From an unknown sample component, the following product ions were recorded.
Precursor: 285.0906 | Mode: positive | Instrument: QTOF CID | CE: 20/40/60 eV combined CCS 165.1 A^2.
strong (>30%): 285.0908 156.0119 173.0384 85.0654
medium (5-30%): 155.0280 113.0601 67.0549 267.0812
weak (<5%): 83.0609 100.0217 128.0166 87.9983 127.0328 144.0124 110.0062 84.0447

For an [M+H]+ ion, the uncharged species has mass 285.0906 - 1.0073 = 284.0833 Da.
How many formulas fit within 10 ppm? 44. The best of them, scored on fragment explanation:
C10H10F2N6O2 0.0 ppm, 84%
C12H16N2O4S +0.9 ppm, 96%
C13H9FN6O +4.0 ppm, 73%
The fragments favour C12H16N2O4S (+0.9 ppm; RDBE 6).
Working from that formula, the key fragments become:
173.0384 C6H9N2O2S+, loss of C6H8O2
156.0119 C6H6NO2S+, loss of C6H11NO2
155.0280 C6H7N2OS+, loss of C6H10O3
113.0601 C6H9O2+, loss of C6H8N2O2S
85.0654 C5H9O+, loss of C7H8N2O3S
For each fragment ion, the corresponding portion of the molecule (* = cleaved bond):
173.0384 *NCc1nc(C)c(C(=O)O)s1
156.0119 *Cc1nc(C)c(C(=O)O)s1
113.0601 *C(=O)C1CCCOC1
85.0654 *C1CCCOC1
Identified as Cc1nc(CNC(=O)C2CCCOC2)sc1C(=O)O (molecular formula C12H16N2O4S).
